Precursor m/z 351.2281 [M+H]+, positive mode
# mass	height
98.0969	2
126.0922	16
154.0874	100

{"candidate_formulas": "C19H30N2O4 (+0.8 ppm), C16H34N2O4S (-8.9 ppm), C14H28F2N6O2 (-9.6 ppm); 26 CHNOPSFCl formulas within 10 ppm", "formula": "C19H30N2O4", "fragments": "154.0874 C8H12NO2+; 126.0922 C7H12NO+", "smiles": "O=C(O)C1CC(C2CCCCC2)CN1C(=O)CN1CCCCCC1=O", "instrument": "Bruker timsTOF Pro 2", "collision_energy": "20 eV", "ccs": "188.2"}
